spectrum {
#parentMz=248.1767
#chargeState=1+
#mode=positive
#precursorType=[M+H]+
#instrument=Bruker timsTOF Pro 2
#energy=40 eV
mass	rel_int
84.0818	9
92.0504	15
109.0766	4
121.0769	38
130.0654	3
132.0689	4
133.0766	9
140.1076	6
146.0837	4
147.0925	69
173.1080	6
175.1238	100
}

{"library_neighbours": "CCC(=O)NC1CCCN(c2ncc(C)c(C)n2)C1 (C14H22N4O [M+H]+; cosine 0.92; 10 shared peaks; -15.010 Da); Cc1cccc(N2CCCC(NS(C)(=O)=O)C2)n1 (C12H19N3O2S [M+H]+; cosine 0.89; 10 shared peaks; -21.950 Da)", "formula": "C14H21N3O", "fragments": "175.1238 C11H15N2+, 147.0925 C9H11N2+, 121.0769 C7H9N2+", "diagnostic_ions": "84.0818 = tetrahydropyridinium (piperidine type)", "smiles": "CCC(=O)NC1CCCN(c2cccc(C)n2)C1"}
